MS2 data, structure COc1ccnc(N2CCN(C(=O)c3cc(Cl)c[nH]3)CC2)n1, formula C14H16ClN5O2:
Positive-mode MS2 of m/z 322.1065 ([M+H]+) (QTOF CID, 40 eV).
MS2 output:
mass_to_charge: [195.125, 178.098, 152.083, 127.990, 126.067, 109.040, 95.061]
intensity: [27, 6, 100, 6, 5, 3, 4]
assignment: ["C9H15N4O+", "C9H12N3O+", "C7H10N3O+", "C5H3ClNO+", "C5H8N3O+", "C5H5N2O+", "C5H7N2+"]
